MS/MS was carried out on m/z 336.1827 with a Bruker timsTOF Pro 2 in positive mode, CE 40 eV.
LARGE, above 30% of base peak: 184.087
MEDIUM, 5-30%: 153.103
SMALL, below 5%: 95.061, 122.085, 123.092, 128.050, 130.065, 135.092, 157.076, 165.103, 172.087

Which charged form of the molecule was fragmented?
[M+H]+
What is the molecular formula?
C19H21N5O
The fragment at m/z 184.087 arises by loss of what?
C8H12N2O
What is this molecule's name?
N-{[(2R,3S)-2-(1-methyl-1H-pyrazol-5-yl)oxolan-3-yl]methyl}-6-phenylpyrimidin-4-amine
Any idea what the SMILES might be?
Cn1nccc1C1OCCC1CNc1cc(-c2ccccc2)ncn1
